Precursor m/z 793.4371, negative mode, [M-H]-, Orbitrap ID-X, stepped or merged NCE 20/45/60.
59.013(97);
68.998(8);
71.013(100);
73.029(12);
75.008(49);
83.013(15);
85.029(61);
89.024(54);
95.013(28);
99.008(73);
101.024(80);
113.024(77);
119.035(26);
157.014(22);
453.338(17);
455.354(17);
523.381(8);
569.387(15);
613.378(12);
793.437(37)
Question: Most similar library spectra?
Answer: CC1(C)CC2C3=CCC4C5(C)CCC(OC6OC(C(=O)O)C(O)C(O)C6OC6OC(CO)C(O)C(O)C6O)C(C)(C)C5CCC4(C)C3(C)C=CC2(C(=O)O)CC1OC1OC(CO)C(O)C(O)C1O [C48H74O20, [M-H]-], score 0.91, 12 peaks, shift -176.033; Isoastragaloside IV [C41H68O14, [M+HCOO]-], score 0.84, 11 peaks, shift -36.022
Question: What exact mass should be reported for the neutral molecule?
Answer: 794.4453
Question: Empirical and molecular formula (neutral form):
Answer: C42H66O14
Question: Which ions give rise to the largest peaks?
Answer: 113.024 C5H5O3-, 101.024 C4H5O3-, 99.008 C4H3O3-, 71.013 C3H3O2-, 59.013 C2H3O2-
Question: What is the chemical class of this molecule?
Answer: Lipids and lipid-like molecules > Prenol lipids
Question: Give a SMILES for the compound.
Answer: CC1(C)CCC2(C(=O)O)CCC3(C)C(=CCC4C5(C)CCC(OC6OC(C(=O)O)C(O)C(O)C6OC6OC(CO)C(O)C(O)C6O)C(C)(C)C5CCC43C)C2C1
Question: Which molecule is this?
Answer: Zingibroside R1
Question: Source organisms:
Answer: Hedera taurica, Panax japonicus
